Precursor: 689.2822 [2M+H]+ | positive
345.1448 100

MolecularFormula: C18H20N2O5. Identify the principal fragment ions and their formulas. 345.1448 C18H21N2O5+. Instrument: Bruker timsTOF Pro 2. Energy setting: 20 eV. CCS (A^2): 257.2.
